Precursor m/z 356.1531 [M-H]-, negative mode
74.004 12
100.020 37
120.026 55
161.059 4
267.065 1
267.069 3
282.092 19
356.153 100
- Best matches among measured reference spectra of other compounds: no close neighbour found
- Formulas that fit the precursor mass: C18H20FN5O2 (+0.8 ppm), C17H25ClFN3O2 (-4.4 ppm), C13H23N7O3S (+5.8 ppm); 50 CHNOPSFCl formulas within 10 ppm
- What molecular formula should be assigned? C18H20FN5O2
- Major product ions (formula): 120.026 C7H3FN-, 74.004 C5N-
- What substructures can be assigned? amide; tertiary amine; nitrile; benzene ring; morpholine; imidazole; aryl fluoride
- Annotation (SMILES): CN1CCOC(CNC(=O)c2ccc(F)c(C#N)c2)C1c1cncn1C
- Title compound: 3-cyano-4-fluoro-N-{[(2S,3S)-4-methyl-3-(1-methyl-1H-imidazol-5-yl)morpholin-2-yl]methyl}benzamide
- Instrument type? Bruker timsTOF Pro 2
- Collision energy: 20/40/60 eV combined
- CCS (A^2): 185.0
